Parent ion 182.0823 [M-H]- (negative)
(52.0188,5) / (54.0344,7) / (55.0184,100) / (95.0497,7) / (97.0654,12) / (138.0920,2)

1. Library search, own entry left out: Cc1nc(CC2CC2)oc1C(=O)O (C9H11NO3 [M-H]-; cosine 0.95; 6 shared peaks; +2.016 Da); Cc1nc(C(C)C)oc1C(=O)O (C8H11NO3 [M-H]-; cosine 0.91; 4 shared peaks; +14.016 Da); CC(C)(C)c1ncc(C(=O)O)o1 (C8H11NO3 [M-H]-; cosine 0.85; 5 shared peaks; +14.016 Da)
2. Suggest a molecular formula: C9H13NO3
3. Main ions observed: 54.0344 C3H4N-, 52.0188 C3H2N-
4. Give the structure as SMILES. Cc1nc(CC(C)C)oc1C(=O)O
5. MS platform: Orbitrap ID-X
6. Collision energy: NCE 60
